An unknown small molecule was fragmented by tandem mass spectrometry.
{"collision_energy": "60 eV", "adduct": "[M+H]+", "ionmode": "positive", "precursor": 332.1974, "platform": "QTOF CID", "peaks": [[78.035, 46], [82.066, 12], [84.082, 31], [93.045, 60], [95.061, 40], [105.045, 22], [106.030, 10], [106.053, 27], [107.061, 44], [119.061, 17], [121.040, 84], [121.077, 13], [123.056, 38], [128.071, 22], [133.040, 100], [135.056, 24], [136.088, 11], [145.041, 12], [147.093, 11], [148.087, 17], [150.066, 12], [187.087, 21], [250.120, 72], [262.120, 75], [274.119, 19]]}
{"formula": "C18H25N3O3", "groups": "carboxylic acid; amide; aniline nitrogen; pyridine; piperidine; pyrrolidine", "smiles": "CC1CCCCN1c1cc(C(=O)N2CCC(C)(C(=O)O)C2)ccn1"}
